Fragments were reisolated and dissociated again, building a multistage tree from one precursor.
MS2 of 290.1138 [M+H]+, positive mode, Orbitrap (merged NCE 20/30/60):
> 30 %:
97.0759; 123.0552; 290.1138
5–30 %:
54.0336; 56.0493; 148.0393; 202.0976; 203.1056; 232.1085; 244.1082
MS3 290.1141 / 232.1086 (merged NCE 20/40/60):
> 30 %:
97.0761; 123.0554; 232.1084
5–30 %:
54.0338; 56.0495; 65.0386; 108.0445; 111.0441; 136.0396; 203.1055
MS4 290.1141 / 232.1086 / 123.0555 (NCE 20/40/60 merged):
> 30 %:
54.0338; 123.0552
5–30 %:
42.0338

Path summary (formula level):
C14H16N3O4+, minus C2H2O2 gives C12H14N3O2+, minus C6H7NO gives C6H7N2O+
Formula	C14H15N3O4
Smiles	c1ccc(OCC(=O)O)cc1NC(=O)c1cc(C)nn1C
